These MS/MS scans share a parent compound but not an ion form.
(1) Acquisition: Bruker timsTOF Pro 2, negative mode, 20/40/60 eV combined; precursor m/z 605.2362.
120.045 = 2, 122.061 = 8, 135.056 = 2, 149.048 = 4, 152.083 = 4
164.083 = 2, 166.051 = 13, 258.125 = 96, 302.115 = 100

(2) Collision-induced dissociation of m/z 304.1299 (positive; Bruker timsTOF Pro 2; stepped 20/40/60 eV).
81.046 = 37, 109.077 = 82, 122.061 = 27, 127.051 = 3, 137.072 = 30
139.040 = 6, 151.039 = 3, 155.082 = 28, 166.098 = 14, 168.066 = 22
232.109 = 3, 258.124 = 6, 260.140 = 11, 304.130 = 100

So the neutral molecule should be 303.1217 from 605.2362 as [2M-H]-, 303.1226 from 304.1299 as [M+H]+.
{"formula": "C15H17N3O4", "fragments": "from the [M+H]+ precursor, 168.066 C8H10NO3+, 137.072 C7H9N2O+, 122.061 C7H8NO+, 109.077 C6H9N2+, 81.046 C4H5N2+", "smiles": "CCn1cc(CC(=O)N2CCc3occc3C2C(=O)O)cn1"}
